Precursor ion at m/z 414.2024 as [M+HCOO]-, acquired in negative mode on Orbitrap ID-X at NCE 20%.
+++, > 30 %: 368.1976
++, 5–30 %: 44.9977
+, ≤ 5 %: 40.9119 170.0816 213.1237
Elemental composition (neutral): C21H27N3O3. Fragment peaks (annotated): 368.1976 C21H26N3O3-. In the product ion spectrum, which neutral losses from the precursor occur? CH2O2 (formic acid from the adduct) to 368.1976. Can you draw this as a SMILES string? c1cccc2[nH]cc(CC3COCCN3C(=O)C(C)NC(=O)C3CCC3)c12.
